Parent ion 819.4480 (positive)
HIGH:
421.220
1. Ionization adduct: [2M+Na]+
2. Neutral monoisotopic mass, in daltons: 398.2293
3. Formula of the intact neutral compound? C20H29F3N4O
4. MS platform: Bruker timsTOF Pro 2
5. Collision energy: 60 eV
6. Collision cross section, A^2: 281.3
